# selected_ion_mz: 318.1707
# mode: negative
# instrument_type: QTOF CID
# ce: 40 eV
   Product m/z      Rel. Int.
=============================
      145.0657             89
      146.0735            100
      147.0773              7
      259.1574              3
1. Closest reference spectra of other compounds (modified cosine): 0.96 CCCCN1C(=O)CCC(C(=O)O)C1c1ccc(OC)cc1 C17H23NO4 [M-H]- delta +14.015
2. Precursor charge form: [M-H]-
3. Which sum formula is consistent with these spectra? C18H25NO4
4. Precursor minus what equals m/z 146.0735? C8H14NO3
5. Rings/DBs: 7
6. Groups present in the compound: carboxylic acid; lactam; methoxy; benzene ring
7. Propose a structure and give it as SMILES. COc1ccc(C2C(C(=O)O)CCC(=O)N2CC(C)(C)C)cc1
